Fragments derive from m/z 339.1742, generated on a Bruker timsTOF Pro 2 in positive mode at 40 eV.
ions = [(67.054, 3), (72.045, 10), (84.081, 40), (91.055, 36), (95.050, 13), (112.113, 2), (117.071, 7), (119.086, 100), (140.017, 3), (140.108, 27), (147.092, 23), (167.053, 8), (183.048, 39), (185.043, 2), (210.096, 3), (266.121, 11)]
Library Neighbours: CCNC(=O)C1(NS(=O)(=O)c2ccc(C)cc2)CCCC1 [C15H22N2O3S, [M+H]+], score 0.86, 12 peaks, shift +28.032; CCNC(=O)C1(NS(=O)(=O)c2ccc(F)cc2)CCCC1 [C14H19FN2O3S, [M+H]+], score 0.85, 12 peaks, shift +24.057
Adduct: [M+H]+
Candidate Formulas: C17H26N2O3S (+1.5 ppm), C12H27ClN6OS (+4.0 ppm), C16H29Cl2FN2 (-6.7 ppm); 43 CHNOPSFCl formulas within 10 ppm
Formula: C17H26N2O3S
Fragments: 183.048 C9H11O2S+; 140.108 C8H14NO+; 119.086 C9H11+; 91.055 C7H7+; 84.081 C5H10N+
Diagnostic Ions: 91.055 = benzyl/tropylium
Groups: amide, sulfonamide, benzene ring
Smiles: CCNC(=O)C1(NS(=O)(=O)c2ccc(C(C)C)cc2)CCCC1
